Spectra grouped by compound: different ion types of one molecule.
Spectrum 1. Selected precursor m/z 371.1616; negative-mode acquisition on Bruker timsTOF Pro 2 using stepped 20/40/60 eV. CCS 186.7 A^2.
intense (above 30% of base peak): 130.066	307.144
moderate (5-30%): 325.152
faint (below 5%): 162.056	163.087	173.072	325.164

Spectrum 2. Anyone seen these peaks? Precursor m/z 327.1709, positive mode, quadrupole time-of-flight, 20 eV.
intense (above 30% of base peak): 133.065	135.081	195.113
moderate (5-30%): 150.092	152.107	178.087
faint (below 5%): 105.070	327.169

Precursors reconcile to 326.1634 from 371.1616 as [M+HCOO]-, 326.1636 from 327.1709 as [M+H]+.
1. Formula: C19H22N2O3
2. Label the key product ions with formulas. from the [M+HCOO]- precursor, 307.144 C19H19N2O2-; 130.066 C9H8N-
3. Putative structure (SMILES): COc1cccc(CCNC(=O)NC2c3ccccc3CC2O)c1
